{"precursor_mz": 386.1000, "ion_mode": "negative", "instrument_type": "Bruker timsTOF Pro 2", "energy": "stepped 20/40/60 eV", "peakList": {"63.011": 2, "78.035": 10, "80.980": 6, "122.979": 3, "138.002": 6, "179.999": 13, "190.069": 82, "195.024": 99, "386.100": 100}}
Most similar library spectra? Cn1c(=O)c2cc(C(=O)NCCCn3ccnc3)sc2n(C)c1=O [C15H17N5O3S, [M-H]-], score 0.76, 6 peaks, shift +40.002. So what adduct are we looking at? [M-H]-. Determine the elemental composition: C16H19F2N3O4S. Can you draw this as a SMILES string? C1CC(O)(CNC(=O)c2cc3c(=O)n(C)c(=O)n(C)c3s2)CCC1(F)F.
